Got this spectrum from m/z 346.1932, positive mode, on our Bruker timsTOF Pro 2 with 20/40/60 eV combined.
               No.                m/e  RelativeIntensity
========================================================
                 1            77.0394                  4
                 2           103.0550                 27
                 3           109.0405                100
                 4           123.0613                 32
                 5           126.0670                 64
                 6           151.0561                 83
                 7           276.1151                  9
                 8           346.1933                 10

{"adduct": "[M+H]+", "neutral_mass": "345.1853", "fragments": "276.1151 C14H15FN3O2+; 151.0561 C9H8FO+; 123.0613 C8H8F+", "formula": "C19H24FN3O2", "smiles": "CCC(CC)n1nc(C)cc1C(=O)NC1CCOc2ccc(F)cc21"}
